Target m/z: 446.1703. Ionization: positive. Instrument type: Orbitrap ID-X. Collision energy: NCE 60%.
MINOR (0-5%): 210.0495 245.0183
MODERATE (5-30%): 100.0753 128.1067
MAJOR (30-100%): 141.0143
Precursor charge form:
[M+H]+
What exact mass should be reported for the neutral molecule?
445.1636
State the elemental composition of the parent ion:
C23H26F2N3O2S+
Fragment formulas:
141.0143 C7H3F2O+, 128.1067 C7H14NO+, 100.0753 C5H10NO+
Calculated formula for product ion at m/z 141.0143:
C7H3F2O+
Neutral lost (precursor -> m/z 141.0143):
C16H23N3OS
What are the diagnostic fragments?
100.0753 = methylene-morpholinium
Which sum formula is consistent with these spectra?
C23H25F2N3O2S
What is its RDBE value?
12
Functional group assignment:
amide, tertiary amine, benzene ring, morpholine, thiazole, aryl fluoride
Deduced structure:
Cc1ccc(C)c2sc(N(CCCN3CCOCC3)C(=O)c3ccc(F)cc3F)nc12
